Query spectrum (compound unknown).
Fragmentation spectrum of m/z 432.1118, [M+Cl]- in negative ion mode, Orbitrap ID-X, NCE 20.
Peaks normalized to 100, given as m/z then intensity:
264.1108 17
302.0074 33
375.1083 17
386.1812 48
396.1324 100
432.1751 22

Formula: C19H20ClN7O
Groups: amide; benzene ring; piperidine; aryl chloride
Smiles: c1c(C)ccc(NC(=O)C2CCCN(c3ccc(-n4cncn4)nn3)C2)c1Cl
